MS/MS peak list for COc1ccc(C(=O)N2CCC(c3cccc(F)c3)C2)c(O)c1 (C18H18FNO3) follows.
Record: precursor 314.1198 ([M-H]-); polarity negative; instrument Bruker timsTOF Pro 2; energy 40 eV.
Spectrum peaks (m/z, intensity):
80.027:4[C5H4O-] 91.019:12[C6H3O-] 105.022:6[C6H3NO-] 108.022:40[C6H4O2-] 118.030:4[C7H4NO-] 121.029:11[C7H5O2-] 123.045:6[C7H7O2-] 133.017:45[C7H3NO2-] 135.009:100[C7H3O3-] 135.062:3[C9H8F-] 136.016:27[C7H4O3-] 148.040:49[C8H6NO2-] 151.028:79[C7H5NO3-] 162.019:7[C8H4NO3-] 164.035:33[C8H6NO3-] 166.051:84[C8H8NO3-] 176.035:3[C9H6NO3-] 177.042:3[C9H7NO3-] 299.095:7[C17H14FNO3-] 314.121:9[C18H17FNO3-]
